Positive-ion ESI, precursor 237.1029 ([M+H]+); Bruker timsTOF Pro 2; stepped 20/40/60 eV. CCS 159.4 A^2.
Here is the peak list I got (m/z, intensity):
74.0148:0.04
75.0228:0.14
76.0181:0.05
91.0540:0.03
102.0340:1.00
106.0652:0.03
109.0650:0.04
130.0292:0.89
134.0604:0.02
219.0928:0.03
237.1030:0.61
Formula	C15H12N2O
Groups	amide; nitrile; benzene ring
Name	3-cyano-N-(4-methylphenyl)benzamide
Smiles	c1c(C#N)cccc1C(=O)Nc1ccc(C)cc1
